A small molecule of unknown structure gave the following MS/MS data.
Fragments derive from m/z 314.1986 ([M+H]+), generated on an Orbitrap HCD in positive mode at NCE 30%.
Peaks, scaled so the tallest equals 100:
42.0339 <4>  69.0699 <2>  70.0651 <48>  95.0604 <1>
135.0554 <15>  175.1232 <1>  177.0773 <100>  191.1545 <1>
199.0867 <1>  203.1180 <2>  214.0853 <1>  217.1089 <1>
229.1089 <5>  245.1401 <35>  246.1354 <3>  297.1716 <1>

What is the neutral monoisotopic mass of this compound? 313.1903
Ion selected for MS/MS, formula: C17H24N5O+
What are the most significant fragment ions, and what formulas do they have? 245.1401 C13H17N4O+; 229.1089 C12H13N4O+; 177.0773 C8H9N4O+; 70.0651 C4H8N+; 42.0339 C2H4N+
Peak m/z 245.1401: C13H17N4O+
Loss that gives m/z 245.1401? C4H7N
What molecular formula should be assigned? C17H23N5O
Sum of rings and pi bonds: 9
Key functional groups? primary amine, pyridine
Write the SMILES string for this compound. CN(c1cc(-c2nc(C3(N)CCC3)no2)ccn1)C1CCCC1
Title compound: 4-[3-(1-aminocyclobutyl)-1,2,4-oxadiazol-5-yl]-N-cyclopentyl-N-methylpyridin-2-amine
